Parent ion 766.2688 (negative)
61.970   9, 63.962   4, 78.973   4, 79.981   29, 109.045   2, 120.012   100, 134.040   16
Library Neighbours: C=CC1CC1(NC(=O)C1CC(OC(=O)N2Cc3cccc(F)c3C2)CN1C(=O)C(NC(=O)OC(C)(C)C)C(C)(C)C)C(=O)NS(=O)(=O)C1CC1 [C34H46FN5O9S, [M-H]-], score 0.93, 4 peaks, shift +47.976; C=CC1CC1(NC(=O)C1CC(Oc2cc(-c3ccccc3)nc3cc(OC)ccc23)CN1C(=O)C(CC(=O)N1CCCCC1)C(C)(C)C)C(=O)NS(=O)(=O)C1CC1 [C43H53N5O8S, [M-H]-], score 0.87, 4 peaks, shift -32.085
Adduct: [M+Cl]-
Formula: C35H46FN5O9S
Precursor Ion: C35H46ClFN5O9S-
Smiles: CC(C)(C)OC(=O)NC1CCCCCC=CC2CC2(C(=O)NS(=O)(=O)C2CC2)NC(=O)C2CC(OC(=O)N3Cc4cccc(F)c4C3)CN2C1=O
Name: Danoprevir
Instrument: Orbitrap ID-X
Collision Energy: 60% (normalized)
